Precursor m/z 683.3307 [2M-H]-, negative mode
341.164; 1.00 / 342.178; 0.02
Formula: C18H22N4O3
Fragments: 341.164 C18H21N4O3-
Rdbe: 10
Instrument: Bruker timsTOF Pro 2
Collision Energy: 20 eV
Ccs: 250.2
